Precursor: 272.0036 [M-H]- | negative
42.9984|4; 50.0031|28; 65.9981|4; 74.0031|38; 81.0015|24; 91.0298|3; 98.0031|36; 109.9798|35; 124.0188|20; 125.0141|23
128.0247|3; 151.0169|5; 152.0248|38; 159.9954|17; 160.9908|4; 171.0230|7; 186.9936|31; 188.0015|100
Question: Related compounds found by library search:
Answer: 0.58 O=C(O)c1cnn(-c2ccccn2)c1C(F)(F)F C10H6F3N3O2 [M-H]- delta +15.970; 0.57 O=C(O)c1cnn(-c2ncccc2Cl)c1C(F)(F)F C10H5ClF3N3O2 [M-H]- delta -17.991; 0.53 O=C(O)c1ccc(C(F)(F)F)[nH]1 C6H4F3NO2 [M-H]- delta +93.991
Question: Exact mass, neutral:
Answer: 273.0117
Question: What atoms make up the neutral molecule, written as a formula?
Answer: C10H6ClF2N3O2
Question: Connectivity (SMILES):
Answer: O=C(O)c1cnn(-c2ncccc2Cl)c1C(F)F
Question: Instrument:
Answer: Orbitrap ID-X
Question: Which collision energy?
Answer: 60% (normalized)
